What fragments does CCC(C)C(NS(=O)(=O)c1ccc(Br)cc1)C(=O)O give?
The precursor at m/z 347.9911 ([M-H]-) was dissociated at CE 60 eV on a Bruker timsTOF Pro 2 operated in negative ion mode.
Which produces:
MAJOR, > 30 %: m/z 78.9195 [Br-]
MODERATE, 5–30 %: m/z 154.9500 [C6H4Br-],233.9228 [C6H5BrNO2S-]
MINOR, ≤ 5 %: m/z 79.9818 [H2NO2S-],218.9118 [C6H4BrO2S-]
